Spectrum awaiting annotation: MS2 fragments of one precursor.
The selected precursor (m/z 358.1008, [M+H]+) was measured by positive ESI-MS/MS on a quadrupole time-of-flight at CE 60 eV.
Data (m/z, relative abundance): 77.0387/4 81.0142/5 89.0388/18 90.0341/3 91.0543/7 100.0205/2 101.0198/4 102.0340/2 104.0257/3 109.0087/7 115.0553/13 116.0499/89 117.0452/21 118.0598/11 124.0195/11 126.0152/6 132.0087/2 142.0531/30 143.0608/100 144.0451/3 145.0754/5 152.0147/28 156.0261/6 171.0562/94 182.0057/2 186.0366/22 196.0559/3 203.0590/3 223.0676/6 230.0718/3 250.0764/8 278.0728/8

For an [M+H]+ ion, the uncharged species has mass 358.1008 - 1.0073 = 357.0935 Da.
Searched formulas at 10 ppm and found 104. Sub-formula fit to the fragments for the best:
C11H13F2N9OS +1.0 ppm, 100%
C9H15F3N7O3P +2.6 ppm, 100%
C10H12FN9O5 -2.9 ppm, 100%
C18H13F2N3O3 +2.9 ppm, 100%
While C18H13F2N3O3 and C10H12FN9O5 explain an equal share of the peaks, the assignment goes to C18H13F2N3O3 (+2.9 ppm, RDBE 13).
Product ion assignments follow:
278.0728 C16H9FN3O+, loss of C2H5FO2
250.0764 C15H9FN3+, loss of C3H5FO3
186.0366 C8H6F2NO2+, loss of C10H8N2O
152.0147 C7H3FNO2+, loss of C11H11FN2O
143.0608 C9H7N2+, loss of C9H7F2NO3
142.0531 C9H6N2+, loss of C9H8F2NO3
89.0388 C7H5+, loss of C11H9F2N3O3
Substructure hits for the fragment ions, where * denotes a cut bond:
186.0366 *Nc1cc(C(=O)OC)c(F)cc1F
143.0608 *c1ccc(-n2cccn2)cc1
142.0531 *c1ccc(-n2cccn2)cc1
Record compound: methyl 2,4-difluoro-5-[4-(1H-pyrazol-1-yl)benzamido]benzoate [C18H13F2N3O3] COC(=O)c1cc(NC(=O)c2ccc(-n3cccn3)cc2)c(F)cc1F
